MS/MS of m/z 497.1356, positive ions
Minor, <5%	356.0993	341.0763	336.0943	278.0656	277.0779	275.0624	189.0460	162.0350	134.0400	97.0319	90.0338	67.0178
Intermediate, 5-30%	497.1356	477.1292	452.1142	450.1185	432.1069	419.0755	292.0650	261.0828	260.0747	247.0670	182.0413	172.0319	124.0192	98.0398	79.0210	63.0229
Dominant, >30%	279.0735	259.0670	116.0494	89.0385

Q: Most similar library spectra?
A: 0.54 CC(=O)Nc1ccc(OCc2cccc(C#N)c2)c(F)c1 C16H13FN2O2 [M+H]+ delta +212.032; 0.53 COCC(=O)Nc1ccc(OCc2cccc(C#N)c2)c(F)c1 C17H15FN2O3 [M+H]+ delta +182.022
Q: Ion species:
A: [M+H]+
Q: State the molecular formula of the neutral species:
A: C24H16F4N6O2
Q: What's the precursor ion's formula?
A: C24H17F4N6O2+
Q: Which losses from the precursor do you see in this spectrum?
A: FH (hydrogen fluoride) to 477.1292; CH3NO (formamide (or NH3 + CO)) to 452.1142
Q: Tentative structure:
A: Cc1c(NC(=O)c2cc(C(N)=O)nc3cc(F)ccc23)c(C(F)(F)F)nn1Cc1ccc(C#N)cc1
Q: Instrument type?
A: Orbitrap ID-X, MSn scans merged into one pseudo-MS2
Q: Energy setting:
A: merged NCE 20/30/40/60
